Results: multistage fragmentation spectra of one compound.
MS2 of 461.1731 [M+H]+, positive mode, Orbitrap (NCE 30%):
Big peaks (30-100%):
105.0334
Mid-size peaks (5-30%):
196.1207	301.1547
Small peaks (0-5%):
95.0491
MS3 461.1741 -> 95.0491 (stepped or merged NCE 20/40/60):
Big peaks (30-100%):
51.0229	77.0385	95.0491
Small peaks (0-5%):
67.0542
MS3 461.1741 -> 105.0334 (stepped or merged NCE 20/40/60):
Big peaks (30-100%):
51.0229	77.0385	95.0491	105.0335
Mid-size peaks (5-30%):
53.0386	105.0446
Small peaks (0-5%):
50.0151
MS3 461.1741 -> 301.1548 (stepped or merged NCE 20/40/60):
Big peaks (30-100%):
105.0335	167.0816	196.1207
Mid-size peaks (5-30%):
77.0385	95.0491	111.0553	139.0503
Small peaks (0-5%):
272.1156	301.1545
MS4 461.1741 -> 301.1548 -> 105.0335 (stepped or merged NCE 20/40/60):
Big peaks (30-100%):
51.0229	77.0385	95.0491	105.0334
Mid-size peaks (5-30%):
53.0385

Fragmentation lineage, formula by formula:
C23H29N2O6S+ -(C17H22N2O5S)-> C6H7O+
C23H29N2O6S+ -(C16H24N2O5S)-> C7H5O+
C23H29N2O6S+ -(C6H8O3S)-> C17H21N2O3+ -(C10H16N2O2)-> C7H5O+
Formula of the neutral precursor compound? C23H28N2O6S
Structure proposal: CCOc1cc(NC(=O)c2ccccc2)c(OCC)cc1NC(=O)CC1CCS(=O)(=O)C1
